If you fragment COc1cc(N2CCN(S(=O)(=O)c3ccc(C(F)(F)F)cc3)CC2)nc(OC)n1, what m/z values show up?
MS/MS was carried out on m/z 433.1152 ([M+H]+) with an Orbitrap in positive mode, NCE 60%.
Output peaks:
[87.0552 3]
[140.0580 5] <C6H8N2O2+>
[154.0610 95] <C6H8N3O2+>
[155.0687 4]
[155.0818 4]
[156.0767 39] <C6H10N3O2+>
[166.0613 6] <C7H8N3O2+>
[168.0768 85] <C7H10N3O2+>
[169.0846 30] <C7H11N3O2+>
[180.0768 45] <C8H10N3O2+>
[182.0925 100] <C8H12N3O2+>
[194.0928 3] <C9H12N3O2+>
[195.0875 2] <C8H11N4O2+>
[196.1081 8] <C9H14N3O2+>
[209.1035 59] <C9H13N4O2+>
[223.1192 24] <C10H15N4O2+>
[433.1151 3] <C17H20F3N4O4S+>
